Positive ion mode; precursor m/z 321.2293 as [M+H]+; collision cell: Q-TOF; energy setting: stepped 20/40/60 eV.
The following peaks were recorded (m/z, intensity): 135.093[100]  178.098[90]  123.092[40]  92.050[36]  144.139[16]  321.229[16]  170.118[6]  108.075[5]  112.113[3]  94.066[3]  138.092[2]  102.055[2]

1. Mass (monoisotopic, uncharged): 320.2212
2. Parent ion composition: C17H29N4O2+
3. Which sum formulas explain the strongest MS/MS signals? 178.098 C9H12N3O+; 144.139 C8H18NO+; 135.093 C8H11N2+; 123.092 C7H11N2+; 92.050 C6H6N+
4. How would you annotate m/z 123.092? C7H11N2+
5. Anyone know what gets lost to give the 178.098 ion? C8H17NO
6. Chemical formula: C17H28N4O2
7. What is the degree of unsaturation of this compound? 6
8. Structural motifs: methoxy, aniline nitrogen, urea, pyridine
9. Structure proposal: c1ccc(CNC(=O)N2CCCC(COC)CC2)c(N(C)C)n1
